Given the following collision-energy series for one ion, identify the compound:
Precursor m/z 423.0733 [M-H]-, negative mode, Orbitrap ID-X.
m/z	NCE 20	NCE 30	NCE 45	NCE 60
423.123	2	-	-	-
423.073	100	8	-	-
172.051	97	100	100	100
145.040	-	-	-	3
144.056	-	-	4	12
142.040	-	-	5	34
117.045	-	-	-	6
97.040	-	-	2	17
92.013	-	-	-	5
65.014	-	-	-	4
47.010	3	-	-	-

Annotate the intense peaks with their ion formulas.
144.056 C8H6N3-; 142.040 C8H4N3-
From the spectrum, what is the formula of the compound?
C18H15F3N4O3S
Output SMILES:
c1(-c2ccco2)cc2n(CCNS(=O)(=O)c3ccc(C(F)(F)F)cc3)ccn2n1
